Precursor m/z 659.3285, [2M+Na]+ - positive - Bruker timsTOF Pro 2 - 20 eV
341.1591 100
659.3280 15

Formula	C16H22N4O3
Fragments	341.1591 C16H22N4NaO3+
